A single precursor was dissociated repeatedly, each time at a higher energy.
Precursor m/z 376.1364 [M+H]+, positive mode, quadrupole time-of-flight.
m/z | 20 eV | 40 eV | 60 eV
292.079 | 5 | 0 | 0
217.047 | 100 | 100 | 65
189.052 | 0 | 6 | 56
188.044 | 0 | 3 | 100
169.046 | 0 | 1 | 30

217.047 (C13H7F2O+) dominates at low energy and 188.044 (C12H6F2+) at high energy.
- Main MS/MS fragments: 217.047 C13H7F2O+; 189.052 C12H7F2+; 188.044 C12H6F2+
- Deduce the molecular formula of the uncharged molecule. C20H19F2NO4
- Canonical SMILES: O=C(O)CN(C(=O)c1ccc(-c2ccc(F)cc2)cc1F)C1CCOCC1
